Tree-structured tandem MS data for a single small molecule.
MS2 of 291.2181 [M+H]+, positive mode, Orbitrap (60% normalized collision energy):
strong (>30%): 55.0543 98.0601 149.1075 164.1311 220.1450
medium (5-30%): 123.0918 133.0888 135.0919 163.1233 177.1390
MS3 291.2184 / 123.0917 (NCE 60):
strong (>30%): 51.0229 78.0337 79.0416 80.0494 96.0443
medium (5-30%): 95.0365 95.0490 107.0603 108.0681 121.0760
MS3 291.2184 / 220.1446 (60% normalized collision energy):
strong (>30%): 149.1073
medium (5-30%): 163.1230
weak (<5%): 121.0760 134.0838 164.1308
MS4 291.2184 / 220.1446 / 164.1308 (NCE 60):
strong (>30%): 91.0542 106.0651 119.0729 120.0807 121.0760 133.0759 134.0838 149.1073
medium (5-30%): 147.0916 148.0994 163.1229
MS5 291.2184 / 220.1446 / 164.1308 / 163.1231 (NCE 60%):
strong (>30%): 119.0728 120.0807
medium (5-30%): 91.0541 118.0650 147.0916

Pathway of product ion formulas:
C16H27N4O+, minus C9H16N2O gives C7H11N2+
C16H27N4O+, minus C4H9N gives C12H18N3O+, minus C2H2NO gives C10H16N2+, minus H gives C10H15N2+
Q: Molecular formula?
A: C16H26N4O
Q: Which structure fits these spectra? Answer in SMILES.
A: CN(C)c1ccc(C(C)(C)CNC(=O)N2CCCC2)cn1
